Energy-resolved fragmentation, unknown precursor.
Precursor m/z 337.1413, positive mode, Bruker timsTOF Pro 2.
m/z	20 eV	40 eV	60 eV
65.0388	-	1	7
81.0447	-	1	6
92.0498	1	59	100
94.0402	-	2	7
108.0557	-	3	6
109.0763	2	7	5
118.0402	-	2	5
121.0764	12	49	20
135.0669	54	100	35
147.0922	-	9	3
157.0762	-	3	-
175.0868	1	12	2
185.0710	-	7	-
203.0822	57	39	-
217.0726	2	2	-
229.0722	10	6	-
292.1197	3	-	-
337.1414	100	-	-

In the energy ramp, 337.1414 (C17H17N6O2+) starts as the base peak and 92.0498 (C6H6N+) ends as it.
Q: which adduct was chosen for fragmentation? [M+H]+
Proposed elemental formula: C17H16N6O2
2D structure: O=C(Nc1ccnc2ccnn12)C1CC(=O)N(Cc2ccccn2)C1
